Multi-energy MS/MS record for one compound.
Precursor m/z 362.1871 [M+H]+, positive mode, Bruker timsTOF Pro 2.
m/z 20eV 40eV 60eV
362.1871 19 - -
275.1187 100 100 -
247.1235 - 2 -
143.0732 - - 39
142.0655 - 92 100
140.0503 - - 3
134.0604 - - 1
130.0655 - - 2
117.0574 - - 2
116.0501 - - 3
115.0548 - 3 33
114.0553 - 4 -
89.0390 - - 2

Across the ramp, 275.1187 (C18H15N2O+) is the base peak at the low end and 142.0655 (C10H8N+) at the high end.
{"fragments": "275.1187 C18H15N2O+, 143.0732 C10H9N+, 142.0655 C10H8N+", "formula": "C22H23N3O2", "smiles": "c1ccc2ncc(CNc3ccc(C(=O)N4CCOCC4)cc3C)cc2c1"}
